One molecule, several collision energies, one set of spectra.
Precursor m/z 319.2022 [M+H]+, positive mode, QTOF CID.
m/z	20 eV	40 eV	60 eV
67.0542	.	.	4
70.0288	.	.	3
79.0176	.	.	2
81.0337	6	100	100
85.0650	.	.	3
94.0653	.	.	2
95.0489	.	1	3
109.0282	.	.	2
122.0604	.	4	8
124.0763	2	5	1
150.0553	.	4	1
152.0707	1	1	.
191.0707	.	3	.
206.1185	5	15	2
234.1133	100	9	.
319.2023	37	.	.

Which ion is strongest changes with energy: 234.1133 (C13H16NO3+) at the low end, 81.0337 (C5H5O+) at the high end.
Fragments	234.1133 C13H16NO3+; 206.1185 C12H16NO2+; 81.0337 C5H5O+
Formula	C18H26N2O3
Smiles	O=C(c1ccc(CN2CCCCC2)o1)N1CCOC2CCCC21
